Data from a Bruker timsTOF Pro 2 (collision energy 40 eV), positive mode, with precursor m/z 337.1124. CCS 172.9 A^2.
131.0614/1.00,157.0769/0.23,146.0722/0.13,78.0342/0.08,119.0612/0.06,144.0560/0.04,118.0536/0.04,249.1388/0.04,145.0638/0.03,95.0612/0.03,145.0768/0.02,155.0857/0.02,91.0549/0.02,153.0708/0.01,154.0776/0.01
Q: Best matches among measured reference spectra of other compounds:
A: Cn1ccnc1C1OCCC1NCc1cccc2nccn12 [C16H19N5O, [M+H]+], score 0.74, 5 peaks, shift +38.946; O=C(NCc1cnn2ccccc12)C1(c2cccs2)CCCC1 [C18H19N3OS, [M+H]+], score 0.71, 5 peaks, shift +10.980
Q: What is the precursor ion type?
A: [M+H]+
Q: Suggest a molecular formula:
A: C18H16N4OS
Q: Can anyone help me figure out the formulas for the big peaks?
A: 157.0769 C10H9N2+, 131.0614 C8H7N2+, 119.0612 C7H7N2+, 118.0536 C7H6N2+
Q: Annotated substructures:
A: thioether; benzene ring; pyridine; imidazole
Q: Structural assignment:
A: c1ccn2c(CSc3nnc(CCc4ccccc4)o3)cnc2c1
